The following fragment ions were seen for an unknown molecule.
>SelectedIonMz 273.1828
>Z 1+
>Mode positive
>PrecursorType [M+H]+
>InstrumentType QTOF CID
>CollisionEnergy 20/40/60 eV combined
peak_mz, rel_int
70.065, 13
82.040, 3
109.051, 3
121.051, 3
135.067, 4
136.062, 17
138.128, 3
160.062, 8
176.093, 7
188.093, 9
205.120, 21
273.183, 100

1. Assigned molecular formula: C14H20N6
2. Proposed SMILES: c1cn2cnnc2c(NC2CCN(C3CCCC3)C2)n1
